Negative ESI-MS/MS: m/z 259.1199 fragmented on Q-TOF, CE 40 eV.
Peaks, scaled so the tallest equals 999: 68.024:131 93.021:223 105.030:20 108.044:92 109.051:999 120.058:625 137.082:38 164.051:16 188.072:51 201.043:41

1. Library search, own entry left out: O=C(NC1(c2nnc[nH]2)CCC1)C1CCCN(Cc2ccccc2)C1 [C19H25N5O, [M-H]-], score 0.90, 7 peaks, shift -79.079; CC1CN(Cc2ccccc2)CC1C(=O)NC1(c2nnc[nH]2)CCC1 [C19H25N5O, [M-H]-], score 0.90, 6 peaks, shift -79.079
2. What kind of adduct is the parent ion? [M-H]-
3. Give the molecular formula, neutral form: C13H16N4O2
4. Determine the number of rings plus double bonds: 8
5. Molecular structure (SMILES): n1nc[nH]c1C1(NC(=O)c2ccoc2CC)CCC1
